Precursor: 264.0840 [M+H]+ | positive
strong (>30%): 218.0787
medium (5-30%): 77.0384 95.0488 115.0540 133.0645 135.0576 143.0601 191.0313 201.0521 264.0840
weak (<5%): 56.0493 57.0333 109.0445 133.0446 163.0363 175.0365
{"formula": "C11H12F3NO3", "fragments": "218.0787 C10H11F3NO+; 115.0540 C9H7+; 77.0384 C6H5+", "diagnostic_ions": "77.0384 = phenyl", "smiles": "CC(N)(Cc1ccc(OC(F)(F)F)cc1)C(=O)O", "instrument": "Orbitrap ID-X", "collision_energy": "merged NCE 20/30/60"}
